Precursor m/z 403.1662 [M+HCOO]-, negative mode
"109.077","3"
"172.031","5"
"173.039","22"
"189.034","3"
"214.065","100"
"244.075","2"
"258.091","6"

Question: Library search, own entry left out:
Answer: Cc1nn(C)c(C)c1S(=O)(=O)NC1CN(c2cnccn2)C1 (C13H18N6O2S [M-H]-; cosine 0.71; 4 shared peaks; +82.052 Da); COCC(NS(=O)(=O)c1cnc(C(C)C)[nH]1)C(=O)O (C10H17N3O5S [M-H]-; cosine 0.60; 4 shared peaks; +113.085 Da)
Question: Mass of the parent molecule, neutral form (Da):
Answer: 358.1675
Question: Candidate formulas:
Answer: C20H26ClF3 (+1.4 ppm), C15H26N4O4S (+1.5 ppm), C14H29Cl2FN4O (-6.3 ppm); 64 CHNOPSFCl formulas within 10 ppm
Question: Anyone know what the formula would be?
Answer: C15H26N4O4S
Question: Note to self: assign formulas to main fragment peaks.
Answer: 258.091 C10H16N3O3S-; 214.065 C8H12N3O2S-; 173.039 C6H9N2O2S-
Question: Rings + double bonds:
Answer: 5
Question: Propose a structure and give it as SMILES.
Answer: CCC(C)NC(=O)Cn1nc(C)c(S(=O)(=O)N2CCOCC2)c1C
Question: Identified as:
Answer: N-(butan-2-yl)-2-[3,5-dimethyl-4-(morpholine-4-sulfonyl)-1H-pyrazol-1-yl]acetamide
Question: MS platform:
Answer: Bruker timsTOF Pro 2
Question: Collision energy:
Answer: 40 eV
Question: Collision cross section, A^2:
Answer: 193.4
